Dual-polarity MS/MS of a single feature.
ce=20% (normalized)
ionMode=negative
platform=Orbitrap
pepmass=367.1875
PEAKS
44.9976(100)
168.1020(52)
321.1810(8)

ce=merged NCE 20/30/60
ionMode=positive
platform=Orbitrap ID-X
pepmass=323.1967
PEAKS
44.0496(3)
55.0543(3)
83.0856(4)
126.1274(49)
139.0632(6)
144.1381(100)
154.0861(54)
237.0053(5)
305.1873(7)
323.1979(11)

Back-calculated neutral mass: 322.1893 from 367.1875 as [M+HCOO]-; 322.1894 from 323.1967 as [M+H]+.
formula	C17H26N2O4
fragments	from the [M+H]+ precursor, 154.0861 C8H12NO2+, 144.1381 C8H18NO+, 139.0632 C7H9NO2+, 126.1274 C8H16N+, 83.0856 C6H11+
smiles	COc1ccc(NC(=O)NCC(O)C2CCCCC2)c(OC)c1
